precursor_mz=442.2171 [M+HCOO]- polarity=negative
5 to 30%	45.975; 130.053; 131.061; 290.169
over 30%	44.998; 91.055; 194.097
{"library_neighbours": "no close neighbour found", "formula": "C23H31N3OS", "smiles": "CN(C)C1CCCCC1NC(=S)NC(c1ccccc1)C(O)c1ccccc1", "instrument": "Orbitrap ID-X", "collision_energy": "NCE 60%"}
